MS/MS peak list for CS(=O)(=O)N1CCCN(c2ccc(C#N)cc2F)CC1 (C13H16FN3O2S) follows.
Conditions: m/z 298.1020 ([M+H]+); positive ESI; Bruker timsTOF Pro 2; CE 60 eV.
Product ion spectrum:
data <- data.frame(mz = c(102.0335, 134.0406, 135.0472, 147.0357, 149.0511, 161.0510, 162.0592, 177.0826),
  intensity = c(12, 13, 8, 69, 24, 21, 39, 100),
  annotation = c("C7H4N+", "C8H5FN+", "C5H11O2S+", "C8H4FN2+", "C8H6FN2+", "C9H6FN2+", "C6H12NO2S+", "C10H10FN2+"))
